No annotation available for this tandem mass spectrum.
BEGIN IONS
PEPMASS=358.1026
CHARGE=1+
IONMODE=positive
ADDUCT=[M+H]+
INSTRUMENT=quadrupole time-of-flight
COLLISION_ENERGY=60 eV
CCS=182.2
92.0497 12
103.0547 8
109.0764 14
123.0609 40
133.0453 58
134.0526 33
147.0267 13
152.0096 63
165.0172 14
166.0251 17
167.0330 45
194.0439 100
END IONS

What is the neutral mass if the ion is [M+H]+? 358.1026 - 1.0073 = 357.0953 Da.
Accurate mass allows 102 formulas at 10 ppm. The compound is C18H16FN3O2S (+1.7 ppm, 12 rings plus double bonds).
Top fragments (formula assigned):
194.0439 C10H9FNS+, loss of C8H8N2O2
109.0764 C6H9N2+, loss of C12H8FNO2S
92.0497 C6H6N+, loss of C12H11FN2O2S
Bond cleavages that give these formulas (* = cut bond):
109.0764 *Nc1ncccc1C
92.0497 *c1ncccc1C
All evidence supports C18H16FN3O2S with the connectivity Cc1cccnc1NC(=O)Cn1c(-c2ccc(F)cc2)c(C)sc1=O.
